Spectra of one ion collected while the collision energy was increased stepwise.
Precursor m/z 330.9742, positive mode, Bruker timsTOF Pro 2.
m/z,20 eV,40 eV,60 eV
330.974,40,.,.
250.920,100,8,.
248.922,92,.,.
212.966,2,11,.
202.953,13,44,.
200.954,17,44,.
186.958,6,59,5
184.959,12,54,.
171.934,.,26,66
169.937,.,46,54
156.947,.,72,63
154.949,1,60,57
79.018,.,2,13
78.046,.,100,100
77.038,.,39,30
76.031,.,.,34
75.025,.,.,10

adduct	[M+H]+
fragments	248.922 C7H6BrO3S+; 184.959 C7H6BrO+; 169.937 C6H3BrO+; 154.949 C6H4Br+; 78.046 C6H6+; 77.038 C6H5+; 76.031 C6H4+
formula	C11H11BrN2O3S
smiles	COc1cc(S(=O)(=O)n2ccnc2C)ccc1Br
name	1-(4-bromo-3-methoxybenzenesulfonyl)-2-methyl-1H-imidazole
